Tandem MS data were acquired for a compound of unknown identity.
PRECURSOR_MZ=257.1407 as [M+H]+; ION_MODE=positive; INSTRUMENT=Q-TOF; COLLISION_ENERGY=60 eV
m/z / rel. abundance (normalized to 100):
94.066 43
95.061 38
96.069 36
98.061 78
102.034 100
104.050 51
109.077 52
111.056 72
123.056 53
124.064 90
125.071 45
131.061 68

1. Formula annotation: C14H16N4O
2. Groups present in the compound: methoxy; aniline nitrogen; nitrile; benzene ring; pyrazole
3. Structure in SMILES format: COc1c(CNc2ccc(C#N)cc2)c(C)nn1C
